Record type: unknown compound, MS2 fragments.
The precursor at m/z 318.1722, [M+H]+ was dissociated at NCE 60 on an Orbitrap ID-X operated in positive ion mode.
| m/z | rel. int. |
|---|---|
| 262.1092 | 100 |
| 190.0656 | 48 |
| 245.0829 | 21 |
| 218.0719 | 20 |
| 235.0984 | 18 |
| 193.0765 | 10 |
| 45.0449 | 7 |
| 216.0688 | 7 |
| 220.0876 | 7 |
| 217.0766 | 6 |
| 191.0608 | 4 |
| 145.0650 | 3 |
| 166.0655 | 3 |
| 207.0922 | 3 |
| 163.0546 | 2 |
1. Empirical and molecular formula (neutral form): C19H19N5
2. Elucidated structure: c1ccc2ccccc2c1-c1nn(C(C)(C)C)c2ncnc(N)c12
